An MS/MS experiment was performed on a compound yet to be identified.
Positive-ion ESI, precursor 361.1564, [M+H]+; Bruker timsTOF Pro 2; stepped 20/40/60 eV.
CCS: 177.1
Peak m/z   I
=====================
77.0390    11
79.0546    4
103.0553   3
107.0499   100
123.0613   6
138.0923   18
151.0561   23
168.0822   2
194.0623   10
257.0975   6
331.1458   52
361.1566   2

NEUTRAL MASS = 360.1485
FRAGMENTS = 331.1458 C18H20FN2O3+, 194.0623 C10H9FNO2+, 151.0561 C9H8FO+, 123.0613 C8H8F+, 79.0546 C6H7+, 77.0390 C6H5+
DIAGNOSTIC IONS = 77.0390 = phenyl
FORMULA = C19H21FN2O4
GROUPS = phenol; urea; benzene ring; aryl fluoride
SMILES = CN(Cc1cccc(O)c1)C(=O)NCCc1cc(F)cc2c1OCOC2
